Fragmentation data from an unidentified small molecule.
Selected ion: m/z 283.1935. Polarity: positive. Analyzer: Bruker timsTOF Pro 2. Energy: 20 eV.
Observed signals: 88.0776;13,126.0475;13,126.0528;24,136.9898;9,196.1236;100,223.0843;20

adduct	[M+H]+
formula	C14H23FN4O
groups	tertiary amine, aniline nitrogen, morpholine, pyrimidine, aryl fluoride
smiles	CCC(CC)(CNc1ncc(F)cn1)N1CCOCC1
name	N-[2-ethyl-2-(morpholin-4-yl)butyl]-5-fluoropyrimidin-2-amine
